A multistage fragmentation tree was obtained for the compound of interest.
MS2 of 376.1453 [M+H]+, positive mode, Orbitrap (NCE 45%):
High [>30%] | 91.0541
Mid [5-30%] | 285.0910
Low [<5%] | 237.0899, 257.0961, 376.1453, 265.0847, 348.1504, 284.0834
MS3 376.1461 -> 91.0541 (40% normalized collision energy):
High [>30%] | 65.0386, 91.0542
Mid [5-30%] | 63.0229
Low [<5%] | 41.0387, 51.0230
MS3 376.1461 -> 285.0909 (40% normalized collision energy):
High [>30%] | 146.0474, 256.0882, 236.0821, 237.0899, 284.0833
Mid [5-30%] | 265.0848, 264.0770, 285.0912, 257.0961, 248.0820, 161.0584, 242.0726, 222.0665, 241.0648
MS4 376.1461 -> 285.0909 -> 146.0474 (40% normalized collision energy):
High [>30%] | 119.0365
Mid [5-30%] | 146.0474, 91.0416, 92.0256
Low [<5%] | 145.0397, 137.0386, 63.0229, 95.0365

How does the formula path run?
C22H19FN3O2+ -(C15H12FN3O2)-> C7H7+
- So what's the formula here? C22H18FN3O2
- Chemical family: Organoheterocyclic compounds > Diazanaphthalenes > Benzodiazines
- Connectivity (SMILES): c12cc(OCc3ccccc3)ccc1c(Nc1cc(O)c(C)cc1F)ncn2
